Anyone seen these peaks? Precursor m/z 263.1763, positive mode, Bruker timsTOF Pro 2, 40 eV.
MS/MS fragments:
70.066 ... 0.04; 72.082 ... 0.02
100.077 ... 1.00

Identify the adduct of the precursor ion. [M+H]+. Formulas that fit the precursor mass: C12H23FN2O3 (-0.9 ppm), C15H22N2O2 (+3.4 ppm), C10H23ClN6 (+6.7 ppm); 8 CHNOPSFCl formulas within 10 ppm. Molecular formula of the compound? C15H22N2O2. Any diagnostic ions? 100.077 = methylene-morpholinium. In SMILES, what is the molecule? CC(C)c1ccc(NC(=O)C2COCCN2C)cc1.
